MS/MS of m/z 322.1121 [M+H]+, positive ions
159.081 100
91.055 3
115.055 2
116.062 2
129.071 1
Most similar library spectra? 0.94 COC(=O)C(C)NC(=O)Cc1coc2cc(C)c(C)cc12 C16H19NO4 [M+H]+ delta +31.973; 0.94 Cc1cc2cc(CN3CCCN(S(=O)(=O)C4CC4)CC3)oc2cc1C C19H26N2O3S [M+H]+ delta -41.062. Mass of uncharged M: 321.1035. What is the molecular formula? C16H19NO4S. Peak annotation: 159.081 C11H11O+. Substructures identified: amide, sulfone, benzene ring, furan. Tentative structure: Cc1cc(C)c2c(CC(=O)NC3CCS(=O)(=O)C3)coc2c1. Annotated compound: 2-(4,6-dimethyl-1-benzofuran-3-yl)-N-(1,1-dioxo-1lambda6-thiolan-3-yl)acetamide. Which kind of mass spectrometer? Bruker timsTOF Pro 2. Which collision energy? 40 eV.
